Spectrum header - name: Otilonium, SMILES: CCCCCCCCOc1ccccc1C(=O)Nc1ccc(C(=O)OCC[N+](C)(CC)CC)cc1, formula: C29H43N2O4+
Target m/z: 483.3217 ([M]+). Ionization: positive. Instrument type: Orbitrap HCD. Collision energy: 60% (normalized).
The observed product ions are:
big peaks [over 30%]: 121.028	165.055	107.049. mid-size peaks [5 to 30%]: 119.049	69.070	55.054	131.049	164.071	145.065	97.101	190.050	135.044	233.155	123.044	91.054. small peaks [up to 5%]: 283.084	215.144	133.064	163.063	396.221.
